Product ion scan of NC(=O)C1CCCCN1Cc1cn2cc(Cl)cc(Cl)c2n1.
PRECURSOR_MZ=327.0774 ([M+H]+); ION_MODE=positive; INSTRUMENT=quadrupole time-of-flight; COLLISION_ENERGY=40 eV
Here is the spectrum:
abundant: m/z 198.9833 [C8H5Cl2N2+]
less abundant: m/z 172.9676, 282.0567 [C13H14Cl2N3+]
Ion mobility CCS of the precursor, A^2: 169.5
